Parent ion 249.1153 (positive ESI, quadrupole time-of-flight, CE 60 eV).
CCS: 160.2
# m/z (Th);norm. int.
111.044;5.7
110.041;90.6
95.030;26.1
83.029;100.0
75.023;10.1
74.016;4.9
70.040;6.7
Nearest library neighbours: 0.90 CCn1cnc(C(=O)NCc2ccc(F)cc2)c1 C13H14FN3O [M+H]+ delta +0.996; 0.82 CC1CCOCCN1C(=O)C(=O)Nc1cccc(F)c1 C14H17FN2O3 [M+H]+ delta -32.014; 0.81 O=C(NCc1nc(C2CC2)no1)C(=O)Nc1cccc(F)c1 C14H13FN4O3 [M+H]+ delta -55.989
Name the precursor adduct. [M+H]+
Best-fit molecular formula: C12H13FN4O
Peak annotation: 110.041 C6H5FN+; 95.030 C6H4F+; 75.023 C6H3+
Translate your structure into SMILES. CC(CC(=O)Nc1ccc(F)cc1)n1cncn1
Title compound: N-(4-fluorophenyl)-3-(1H-1,2,4-triazol-1-yl)butanamide
